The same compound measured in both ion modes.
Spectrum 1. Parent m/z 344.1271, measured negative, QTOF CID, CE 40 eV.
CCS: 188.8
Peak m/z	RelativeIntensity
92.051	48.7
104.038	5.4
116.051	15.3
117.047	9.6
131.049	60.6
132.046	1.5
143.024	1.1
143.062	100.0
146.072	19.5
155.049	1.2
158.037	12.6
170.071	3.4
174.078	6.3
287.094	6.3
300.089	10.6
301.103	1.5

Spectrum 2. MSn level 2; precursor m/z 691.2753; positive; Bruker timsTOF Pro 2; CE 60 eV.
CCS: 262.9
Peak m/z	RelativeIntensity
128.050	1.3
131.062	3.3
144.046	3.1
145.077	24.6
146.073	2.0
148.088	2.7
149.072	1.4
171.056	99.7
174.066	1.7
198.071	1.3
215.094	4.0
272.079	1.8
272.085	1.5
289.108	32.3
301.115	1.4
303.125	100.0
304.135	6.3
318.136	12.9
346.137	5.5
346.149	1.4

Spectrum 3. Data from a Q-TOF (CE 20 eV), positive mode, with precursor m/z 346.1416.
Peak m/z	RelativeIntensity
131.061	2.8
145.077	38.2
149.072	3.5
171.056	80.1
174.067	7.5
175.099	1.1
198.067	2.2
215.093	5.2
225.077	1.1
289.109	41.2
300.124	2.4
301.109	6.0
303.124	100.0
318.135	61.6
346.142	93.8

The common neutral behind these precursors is 345.1344 from 344.1271 as [M-H]-; 345.1340 from 691.2753 as [2M+H]+; 345.1343 from 346.1416 as [M+H]+.
Molecular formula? C18H15N7O. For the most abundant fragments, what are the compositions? from the [2M+H]+ precursor, 171.056 C10H7N2O+, 145.077 C9H9N2+. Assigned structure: Cn1nnnc1-c1cccc(NC(=O)c2cnn(-c3ccccc3)c2)c1.
